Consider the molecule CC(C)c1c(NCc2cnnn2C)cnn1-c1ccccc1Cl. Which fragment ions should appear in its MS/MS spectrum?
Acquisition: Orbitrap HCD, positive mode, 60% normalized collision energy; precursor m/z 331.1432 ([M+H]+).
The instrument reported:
strong (>30%): 84.0553 [C3H6N3+]
medium (5-30%): 67.0539 68.0491 94.0648 [C6H8N+] 138.0102 171.0915 [C11H11N2+] 183.0788 [C11H9N3+] 198.1023 [C12H12N3+]
